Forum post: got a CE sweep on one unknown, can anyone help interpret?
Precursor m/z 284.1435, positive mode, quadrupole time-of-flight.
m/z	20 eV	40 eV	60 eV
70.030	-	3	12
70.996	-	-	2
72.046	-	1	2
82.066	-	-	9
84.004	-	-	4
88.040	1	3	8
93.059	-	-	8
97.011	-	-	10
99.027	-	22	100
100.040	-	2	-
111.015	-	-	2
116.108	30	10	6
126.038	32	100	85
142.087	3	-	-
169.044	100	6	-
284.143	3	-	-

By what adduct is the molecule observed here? [M+H]+. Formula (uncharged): C13H21N3O2S. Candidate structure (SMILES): CCc1cnc(CNC(=O)N2CCOCC2CC)s1. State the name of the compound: 3-ethyl-N-[(5-ethyl-1,3-thiazol-2-yl)methyl]morpholine-4-carboxamide.
